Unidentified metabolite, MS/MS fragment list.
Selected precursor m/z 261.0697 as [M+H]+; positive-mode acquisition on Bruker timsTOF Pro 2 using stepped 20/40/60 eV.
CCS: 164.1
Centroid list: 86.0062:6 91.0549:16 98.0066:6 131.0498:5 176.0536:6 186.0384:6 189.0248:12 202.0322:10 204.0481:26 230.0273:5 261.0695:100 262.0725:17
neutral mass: 260.0619
precursor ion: C13H13N2O2S+
formula: C13H12N2O2S
rdbe: 9
groups: amide; phenol; benzene ring; thiazole
smiles: O=C(NC)c1cnc(C=Cc2cccc(O)c2)s1
